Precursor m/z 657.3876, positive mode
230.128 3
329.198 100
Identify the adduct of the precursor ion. [2M+H]+. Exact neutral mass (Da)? 328.1899. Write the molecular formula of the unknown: C18H24N4O2. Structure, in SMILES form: COC1CNC(C(=O)Nc2cnn(-c3cc(C)ccc3C)c2C)C1. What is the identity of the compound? (2R,4R)-N-[1-(2,5-dimethylphenyl)-5-methyl-1H-pyrazol-4-yl]-4-methoxypyrrolidine-2-carboxamide. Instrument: Bruker timsTOF Pro 2. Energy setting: 20 eV. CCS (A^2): 260.6.
